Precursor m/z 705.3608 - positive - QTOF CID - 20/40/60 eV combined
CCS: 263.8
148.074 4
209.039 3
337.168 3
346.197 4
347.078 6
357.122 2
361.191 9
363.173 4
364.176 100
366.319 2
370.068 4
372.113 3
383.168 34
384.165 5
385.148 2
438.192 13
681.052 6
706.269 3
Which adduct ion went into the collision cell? [2M+Na]+. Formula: C18H23N5O2. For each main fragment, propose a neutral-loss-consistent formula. 148.074 C7H11NNaO+. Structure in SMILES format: O=C(NC1CCCC2OCCC12)C(Cc1ccccc1)n1cnnn1.
